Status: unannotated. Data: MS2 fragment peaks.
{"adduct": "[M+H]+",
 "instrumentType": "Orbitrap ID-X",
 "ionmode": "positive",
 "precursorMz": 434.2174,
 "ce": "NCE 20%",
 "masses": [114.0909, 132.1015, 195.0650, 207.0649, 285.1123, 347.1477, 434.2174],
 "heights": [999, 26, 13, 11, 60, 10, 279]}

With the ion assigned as [M+H]+, the free molecule has mass 434.2174 - 1.0073 = 433.2101.
Mass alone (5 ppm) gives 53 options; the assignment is C23H31NO7, error +0.2 ppm, RDBE 9.
Here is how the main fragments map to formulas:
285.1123 C17H17O4+, loss of C6H15NO3
114.0909 C6H12NO+, loss of C17H20O6
Substructures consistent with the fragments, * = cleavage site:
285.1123 *C(=O)CCC(C)=CCc1c(*)c2c(c(C)c1OC)COC2=O
114.0909 *CCN1CCOCC1
Verdict: mycophenolate mofetil, formula C23H31NO7, SMILES c1(OC)c(C)c2c(c(O)c1CC=C(C)CCC(=O)OCCN1CCOCC1)C(=O)OC2.
